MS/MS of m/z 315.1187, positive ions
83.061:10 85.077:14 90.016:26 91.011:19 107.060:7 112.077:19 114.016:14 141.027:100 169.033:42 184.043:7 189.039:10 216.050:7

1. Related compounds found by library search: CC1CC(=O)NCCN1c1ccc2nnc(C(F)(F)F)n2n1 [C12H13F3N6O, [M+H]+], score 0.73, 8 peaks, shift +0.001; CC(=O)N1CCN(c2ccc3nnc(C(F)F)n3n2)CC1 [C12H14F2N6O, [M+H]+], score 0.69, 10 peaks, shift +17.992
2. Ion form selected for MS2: [M+H]+
3. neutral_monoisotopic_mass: 314.1103
4. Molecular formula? C12H13F3N6O
5. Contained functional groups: amide; piperazine; trifluoromethyl
6. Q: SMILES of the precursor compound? c1(C(F)(F)F)nnc2ccc(N3CCN(C(C)=O)CC3)nn12
7. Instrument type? Bruker timsTOF Pro 2
8. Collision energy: 60 eV
